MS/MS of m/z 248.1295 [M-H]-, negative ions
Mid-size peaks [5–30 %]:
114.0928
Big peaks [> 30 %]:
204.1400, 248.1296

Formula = C14H19NO3
Fragments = 204.1400 C13H18NO-; 114.0928 C6H12NO-
Neutral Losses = CO2 (carbon dioxide) to 204.1400
Smiles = CC(C)C(C)C(=O)NCc1cccc(C(=O)O)c1
Instrument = Bruker timsTOF Pro 2
Collision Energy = 20 eV
Ccs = 170.8
